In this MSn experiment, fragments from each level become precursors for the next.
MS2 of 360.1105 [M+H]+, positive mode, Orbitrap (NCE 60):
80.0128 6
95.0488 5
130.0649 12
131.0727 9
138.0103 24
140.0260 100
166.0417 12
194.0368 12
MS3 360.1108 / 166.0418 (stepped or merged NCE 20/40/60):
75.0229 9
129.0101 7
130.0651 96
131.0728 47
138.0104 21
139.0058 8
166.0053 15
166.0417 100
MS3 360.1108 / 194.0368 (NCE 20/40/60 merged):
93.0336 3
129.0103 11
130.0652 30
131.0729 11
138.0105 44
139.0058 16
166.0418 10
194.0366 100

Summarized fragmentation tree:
C18H19ClN3O3+, minus C9H10N2O3 gives C9H9ClN+
C18H19ClN3O3+, minus C8H10N2O2 gives C10H9ClNO+
- Empirical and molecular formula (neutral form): C18H18ClN3O3
- Can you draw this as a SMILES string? O=C(NC1CCN(c2ccccc2Cl)C1=O)c1onc2c1CCCC2
